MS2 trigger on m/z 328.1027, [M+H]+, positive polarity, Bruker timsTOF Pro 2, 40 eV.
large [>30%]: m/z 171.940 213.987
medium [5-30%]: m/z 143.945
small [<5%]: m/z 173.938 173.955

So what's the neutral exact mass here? 327.0946
Which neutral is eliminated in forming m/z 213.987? C6H14N2
Give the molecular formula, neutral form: C14H22BrN3O
Which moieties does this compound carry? amide, secondary amine, piperazine, aryl bromide
Enter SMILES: CC1CN(C(=O)c2cc(Br)cn2C(C)C)CC(C)N1
